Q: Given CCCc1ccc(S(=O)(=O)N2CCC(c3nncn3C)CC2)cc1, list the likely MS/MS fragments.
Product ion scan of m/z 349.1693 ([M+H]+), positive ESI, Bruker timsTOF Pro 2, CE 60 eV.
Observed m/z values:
# MZ int assignment
82.066 0.11 C5H8N+
84.056 0.08 C3H6N3+
91.055 0.25 C7H7+
97.064 0.05
110.072 1.00 C5H8N3+
117.070 0.02 C9H9+
119.086 0.03 C9H11+
122.072 0.04 C6H8N3+
124.087 0.10 C6H10N3+
Collision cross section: 186.2
